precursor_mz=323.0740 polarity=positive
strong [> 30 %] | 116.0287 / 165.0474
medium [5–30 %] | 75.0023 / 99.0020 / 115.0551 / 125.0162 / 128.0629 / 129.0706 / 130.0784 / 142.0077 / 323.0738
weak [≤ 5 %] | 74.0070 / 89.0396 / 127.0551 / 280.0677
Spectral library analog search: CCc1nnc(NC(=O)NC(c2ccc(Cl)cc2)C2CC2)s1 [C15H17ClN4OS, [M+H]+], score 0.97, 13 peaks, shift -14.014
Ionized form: [M+H]+
Which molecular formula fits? C14H15ClN4OS
Annotation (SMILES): O=C(Nc1nnc(C)s1)NC(c1ccc(Cl)cc1)C1CC1
Which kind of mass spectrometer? Bruker timsTOF Pro 2
Which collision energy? stepped 20/40/60 eV
CCS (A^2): 178.4
